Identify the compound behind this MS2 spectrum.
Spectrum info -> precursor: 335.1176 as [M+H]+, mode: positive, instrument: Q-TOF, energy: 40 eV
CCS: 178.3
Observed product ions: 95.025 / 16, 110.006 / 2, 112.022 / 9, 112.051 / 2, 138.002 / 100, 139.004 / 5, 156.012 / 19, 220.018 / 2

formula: C15H18N4O3S
groups: carboxylic acid, amide, pyrazole, thiazole
name: 2-{2-[(1-cyclopentyl-1H-pyrazol-5-yl)formamido]ethyl}-1,3-thiazole-4-carboxylic acid
smiles: O=C(O)c1csc(CCNC(=O)c2ccnn2C2CCCC2)n1
